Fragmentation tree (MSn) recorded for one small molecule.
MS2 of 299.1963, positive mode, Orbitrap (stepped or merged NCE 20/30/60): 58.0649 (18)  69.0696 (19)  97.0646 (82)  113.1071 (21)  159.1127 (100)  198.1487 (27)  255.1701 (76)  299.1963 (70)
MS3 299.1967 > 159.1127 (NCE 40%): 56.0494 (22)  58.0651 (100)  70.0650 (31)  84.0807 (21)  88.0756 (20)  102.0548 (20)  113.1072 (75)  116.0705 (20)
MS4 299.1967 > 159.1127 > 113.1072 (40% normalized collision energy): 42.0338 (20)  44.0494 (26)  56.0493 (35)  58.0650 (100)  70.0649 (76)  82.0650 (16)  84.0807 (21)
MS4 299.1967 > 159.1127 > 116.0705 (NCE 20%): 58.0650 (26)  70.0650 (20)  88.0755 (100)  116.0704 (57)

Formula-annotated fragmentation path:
C15H27N2O4+ -(C8H12O2)-> C7H15N2O2+ -(CH2O2)-> C6H13N2+
C15H27N2O4+ -(C8H12O2)-> C7H15N2O2+ -(C2H5N)-> C5H10NO2+
Question: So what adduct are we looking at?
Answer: [M+H]+
Question: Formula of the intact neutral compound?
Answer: C15H26N2O4
Question: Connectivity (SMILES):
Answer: CC1OC(C)C(C(=O)N2CCCN(CC(=O)O)CC2)C1C
